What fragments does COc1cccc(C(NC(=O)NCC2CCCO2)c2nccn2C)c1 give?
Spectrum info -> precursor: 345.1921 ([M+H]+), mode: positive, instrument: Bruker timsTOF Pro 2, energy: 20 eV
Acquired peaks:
m/z|Abundance|annotation
201.103|999|C12H13N2O+
218.130|185|C12H16N3O+
244.108|590|C13H14N3O2+
345.194|93|C18H25N4O3+
